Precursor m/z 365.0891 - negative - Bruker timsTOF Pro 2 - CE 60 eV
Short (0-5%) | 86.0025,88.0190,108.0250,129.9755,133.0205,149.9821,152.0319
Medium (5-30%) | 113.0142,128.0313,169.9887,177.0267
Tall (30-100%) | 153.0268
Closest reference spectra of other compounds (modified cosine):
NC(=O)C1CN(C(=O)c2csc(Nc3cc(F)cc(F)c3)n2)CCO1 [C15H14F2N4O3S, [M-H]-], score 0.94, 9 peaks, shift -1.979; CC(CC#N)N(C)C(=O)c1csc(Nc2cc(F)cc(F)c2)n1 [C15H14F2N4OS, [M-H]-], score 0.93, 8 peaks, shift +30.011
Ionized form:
[M-H]-
Q: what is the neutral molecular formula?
C16H16F2N4O2S
Formula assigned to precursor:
C16H15F2N4O2S-
Please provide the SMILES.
O=C(c1csc(Nc2cc(F)cc(F)c2)n1)N(CC)C1CCNC1=O
Identity:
2-[(3,5-difluorophenyl)amino]-N-ethyl-N-(2-oxopyrrolidin-3-yl)-1,3-thiazole-4-carboxamide
